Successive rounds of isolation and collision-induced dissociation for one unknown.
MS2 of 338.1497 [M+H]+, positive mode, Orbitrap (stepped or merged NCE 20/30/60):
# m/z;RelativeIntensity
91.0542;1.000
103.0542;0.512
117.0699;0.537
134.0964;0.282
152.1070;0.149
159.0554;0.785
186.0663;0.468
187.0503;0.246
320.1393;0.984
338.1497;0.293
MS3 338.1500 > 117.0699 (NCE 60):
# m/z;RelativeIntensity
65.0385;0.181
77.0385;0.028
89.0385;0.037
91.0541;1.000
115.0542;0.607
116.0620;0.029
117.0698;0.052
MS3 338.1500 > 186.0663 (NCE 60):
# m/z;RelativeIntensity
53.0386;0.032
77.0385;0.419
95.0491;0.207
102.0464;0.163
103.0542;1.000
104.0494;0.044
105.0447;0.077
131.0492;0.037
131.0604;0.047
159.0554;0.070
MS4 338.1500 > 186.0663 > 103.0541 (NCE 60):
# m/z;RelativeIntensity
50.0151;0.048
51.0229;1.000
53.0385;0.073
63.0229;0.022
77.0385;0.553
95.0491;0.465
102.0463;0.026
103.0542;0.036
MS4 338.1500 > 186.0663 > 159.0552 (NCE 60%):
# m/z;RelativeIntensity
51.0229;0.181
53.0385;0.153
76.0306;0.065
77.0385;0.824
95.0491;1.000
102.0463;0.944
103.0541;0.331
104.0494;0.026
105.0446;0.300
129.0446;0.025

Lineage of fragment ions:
C19H20N3O3+ -(C10H11N3O3)-> C9H9+
C19H20N3O3+ -(C9H12O2)-> C10H8N3O+ -(C2HN3O)-> C8H7+
C19H20N3O3+ -(C9H12O2)-> C10H8N3O+ -(CHN)-> C9H7N2O+
Q: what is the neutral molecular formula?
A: C19H19N3O3
Q: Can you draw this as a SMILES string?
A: O=C(Cc1n[nH]c(=O)c2ccccc12)NC(CO)Cc1ccccc1
